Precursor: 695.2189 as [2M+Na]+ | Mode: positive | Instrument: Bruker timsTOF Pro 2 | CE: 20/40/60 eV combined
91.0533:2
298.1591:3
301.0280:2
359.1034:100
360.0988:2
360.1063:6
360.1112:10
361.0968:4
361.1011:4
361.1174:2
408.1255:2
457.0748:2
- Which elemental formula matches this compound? C16H20N2O4S
- Fragment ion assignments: 359.1034 C16H20N2NaO4S+
- Structural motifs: sulfonamide, benzene ring, pyridine
- Enter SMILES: CCOc1ccc(OCC)c(S(=O)(=O)Nc2cccc(C)n2)c1
- State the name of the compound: 2,5-diethoxy-N-(6-methylpyridin-2-yl)benzene-1-sulfonamide
